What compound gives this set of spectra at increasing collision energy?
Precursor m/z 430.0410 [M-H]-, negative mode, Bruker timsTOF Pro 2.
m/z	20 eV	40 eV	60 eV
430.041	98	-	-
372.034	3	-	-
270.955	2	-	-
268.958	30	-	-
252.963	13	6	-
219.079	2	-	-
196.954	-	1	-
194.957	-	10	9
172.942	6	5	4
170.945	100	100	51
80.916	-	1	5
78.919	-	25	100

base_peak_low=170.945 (C6H4BrO-); base_peak_high=78.919 (Br-)
1. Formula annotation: C19H18BrN3O4
2. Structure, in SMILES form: CC(C)Oc1ccc(-c2nonc2NC(=O)COc2ccc(Br)cc2)cc1
